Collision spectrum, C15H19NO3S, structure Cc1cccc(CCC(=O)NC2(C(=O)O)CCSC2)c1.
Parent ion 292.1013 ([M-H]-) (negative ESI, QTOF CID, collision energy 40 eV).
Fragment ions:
{117.0709, 19}[C9H9-] {143.0872, 3} {145.0658, 54}[C10H9O-] {161.0968, 51} {162.0928, 5}[C10H12NO-] {186.0910, 8}[C12H12NO-] {202.1235, 100}[C13H16NO-]
